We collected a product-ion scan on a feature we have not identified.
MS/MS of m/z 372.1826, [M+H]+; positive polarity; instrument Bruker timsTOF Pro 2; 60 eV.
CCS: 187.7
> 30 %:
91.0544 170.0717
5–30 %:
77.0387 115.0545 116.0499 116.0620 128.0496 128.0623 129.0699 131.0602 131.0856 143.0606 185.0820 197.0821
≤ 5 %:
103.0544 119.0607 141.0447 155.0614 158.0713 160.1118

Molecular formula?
C22H21N5O
Propose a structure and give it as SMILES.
N#Cc1cnn(-c2ccccc2)c1NC(=O)CN1CCC1Cc1ccccc1
